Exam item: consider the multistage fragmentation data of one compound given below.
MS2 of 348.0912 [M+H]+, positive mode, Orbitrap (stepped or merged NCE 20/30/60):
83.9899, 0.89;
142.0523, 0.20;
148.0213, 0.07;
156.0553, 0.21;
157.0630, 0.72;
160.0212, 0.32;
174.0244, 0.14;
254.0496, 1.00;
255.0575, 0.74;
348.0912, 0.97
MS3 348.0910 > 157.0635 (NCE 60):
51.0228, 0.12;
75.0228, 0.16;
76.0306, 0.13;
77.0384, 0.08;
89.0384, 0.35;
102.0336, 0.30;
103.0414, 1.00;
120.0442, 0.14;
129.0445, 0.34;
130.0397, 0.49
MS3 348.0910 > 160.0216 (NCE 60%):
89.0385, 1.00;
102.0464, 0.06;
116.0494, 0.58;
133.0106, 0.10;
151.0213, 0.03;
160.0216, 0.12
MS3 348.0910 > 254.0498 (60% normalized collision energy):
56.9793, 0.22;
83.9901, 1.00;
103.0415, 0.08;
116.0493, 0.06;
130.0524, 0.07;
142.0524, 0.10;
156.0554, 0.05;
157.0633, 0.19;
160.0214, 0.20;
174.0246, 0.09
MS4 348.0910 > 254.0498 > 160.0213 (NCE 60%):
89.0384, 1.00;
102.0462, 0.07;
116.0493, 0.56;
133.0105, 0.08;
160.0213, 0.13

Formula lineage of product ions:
C18H14N5OS+ -(C6H6O)-> C12H8N5S+
FORMULA: C18H13N5OS
SMILES: n1nc2sc(-c3cc4ccccc4[nH]3)nn2c1COc1ccccc1
